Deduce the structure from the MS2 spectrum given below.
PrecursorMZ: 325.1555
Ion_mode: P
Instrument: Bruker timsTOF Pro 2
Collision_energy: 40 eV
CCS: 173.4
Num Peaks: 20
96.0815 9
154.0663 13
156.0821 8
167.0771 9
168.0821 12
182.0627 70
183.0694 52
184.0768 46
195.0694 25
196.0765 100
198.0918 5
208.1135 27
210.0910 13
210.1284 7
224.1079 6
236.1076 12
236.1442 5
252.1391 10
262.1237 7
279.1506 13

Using [M+H]+, the arithmetic 325.1555 - 1.0073 gives 324.1482 Da for M.
Searched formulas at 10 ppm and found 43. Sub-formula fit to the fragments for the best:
C19H20N2O3 +2.6 ppm, 98%
C9H18F2N8O3 +3.8 ppm, 97%
C17H17FN6 -5.1 ppm, 83%
C12H17FN8O2 +7.3 ppm, 98%
Coverage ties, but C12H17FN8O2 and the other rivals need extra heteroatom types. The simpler C19H20N2O3 is right (+2.6 ppm; RDBE 11).
So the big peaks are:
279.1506 C18H19N2O+, loss of formic acid (or H2O + CO) (CH2O2)
236.1076 C16H14NO+, loss of C3H7NO2
184.0768 C12H10NO+, loss of C7H11NO2
183.0694 C12H9NO+, loss of C7H12NO2
182.0627 C12H8NO+, loss of C7H13NO2
168.0821 C12H10N+, loss of C7H11NO3
156.0821 C11H10N+, loss of C8H11NO3
154.0663 C11H8N+, loss of C8H13NO3
96.0815 C6H10N+, loss of C13H11NO3
Parts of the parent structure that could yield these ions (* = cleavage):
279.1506 *c1ccc(C(=O)N2CCCC2CCc2ccccc2)cn1
96.0815 *CCC1CCCN1*
Everything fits O=C(O)c1ccc(C(=O)N2CCCC2CCc2ccccc2)cn1, a C19H20N2O3 molecule.
